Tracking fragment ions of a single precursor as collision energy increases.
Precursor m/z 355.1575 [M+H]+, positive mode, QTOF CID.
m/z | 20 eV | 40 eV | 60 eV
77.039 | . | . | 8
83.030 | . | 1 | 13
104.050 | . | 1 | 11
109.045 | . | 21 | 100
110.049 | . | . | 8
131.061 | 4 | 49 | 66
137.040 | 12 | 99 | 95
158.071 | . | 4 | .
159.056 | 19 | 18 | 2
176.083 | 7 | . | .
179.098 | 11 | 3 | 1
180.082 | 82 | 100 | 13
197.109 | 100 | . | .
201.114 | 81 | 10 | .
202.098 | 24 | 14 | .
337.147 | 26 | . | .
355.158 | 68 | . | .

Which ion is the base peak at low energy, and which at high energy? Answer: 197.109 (C10H14FN2O+) and 109.045 (C7H6F+), respectively.
1. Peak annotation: 337.147 C19H18FN4O+; 197.109 C10H14FN2O+; 180.082 C10H11FNO+; 179.098 C10H12FN2+; 137.040 C8H6FO+; 109.045 C7H6F+; 104.050 C7H6N+
2. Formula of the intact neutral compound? C19H19FN4O2
3. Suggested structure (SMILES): Cc1ccc(C(=O)NCCNC(=O)Cc2n[nH]c3ccccc23)cc1F
